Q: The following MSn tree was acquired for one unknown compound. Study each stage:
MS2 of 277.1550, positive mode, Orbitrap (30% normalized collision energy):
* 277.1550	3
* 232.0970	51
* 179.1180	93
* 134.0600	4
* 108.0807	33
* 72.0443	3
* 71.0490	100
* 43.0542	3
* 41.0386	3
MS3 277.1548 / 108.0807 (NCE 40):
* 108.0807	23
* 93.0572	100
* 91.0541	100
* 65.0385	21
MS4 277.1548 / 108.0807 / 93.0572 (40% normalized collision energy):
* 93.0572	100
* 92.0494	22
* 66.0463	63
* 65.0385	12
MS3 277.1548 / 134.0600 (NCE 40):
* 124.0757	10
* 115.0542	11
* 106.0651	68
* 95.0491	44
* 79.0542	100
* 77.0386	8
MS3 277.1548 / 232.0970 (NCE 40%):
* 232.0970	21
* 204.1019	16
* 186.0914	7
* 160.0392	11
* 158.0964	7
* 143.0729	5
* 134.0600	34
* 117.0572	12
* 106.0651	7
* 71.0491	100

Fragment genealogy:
C15H21N2O3+, minus C8H11NO3 gives C7H10N+, minus CH3 gives C6H7N+
C15H21N2O3+, minus C7H13NO2 gives C8H8NO+
C15H21N2O3+, minus C2H7N gives C13H14NO3+
Q: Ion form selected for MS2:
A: [M+H]+
Q: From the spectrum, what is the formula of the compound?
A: C15H20N2O3
Q: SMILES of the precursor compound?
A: CCNC(=O)c1ccc(C)c(NC(=O)C2CCCO2)c1
